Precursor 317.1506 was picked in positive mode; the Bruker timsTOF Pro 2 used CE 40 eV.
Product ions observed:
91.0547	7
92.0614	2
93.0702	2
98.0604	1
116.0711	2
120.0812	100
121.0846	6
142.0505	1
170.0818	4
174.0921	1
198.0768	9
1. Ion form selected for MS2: [M+H]+
2. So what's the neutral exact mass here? 316.1423
3. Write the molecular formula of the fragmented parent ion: C17H21N2O4+
4. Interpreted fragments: 198.0768 C9H12NO4+, 170.0818 C8H12NO3+, 120.0812 C8H10N+, 91.0547 C7H7+
5. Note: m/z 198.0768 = C9H12NO4+
6. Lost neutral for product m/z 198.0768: C8H9N
7. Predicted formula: C17H20N2O4
8. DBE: 9
9. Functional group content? carboxylic acid; amide; lactam; benzene ring; pyrrolidine
10. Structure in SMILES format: Cc1ccc(N2CC(C(=O)N3CCC(C(=O)O)C3)CC2=O)cc1
